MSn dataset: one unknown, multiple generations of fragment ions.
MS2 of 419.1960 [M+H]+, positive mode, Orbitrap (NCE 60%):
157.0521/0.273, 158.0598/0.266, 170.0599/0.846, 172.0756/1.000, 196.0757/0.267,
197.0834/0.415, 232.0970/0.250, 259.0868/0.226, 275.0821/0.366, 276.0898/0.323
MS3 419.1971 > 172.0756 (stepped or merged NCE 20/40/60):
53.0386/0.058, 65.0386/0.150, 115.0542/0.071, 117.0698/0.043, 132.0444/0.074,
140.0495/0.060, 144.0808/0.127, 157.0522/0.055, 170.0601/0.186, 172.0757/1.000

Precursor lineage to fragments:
C25H27N2O4+ -(C14H17NO3)-> C11H10NO+
{"formula": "C25H26N2O4", "name": "CY2", "smiles": "CCN1C(=CC=Cc2oc3ccccc3[n+]2CCCCCC(=O)[O-])Oc2ccccc21"}
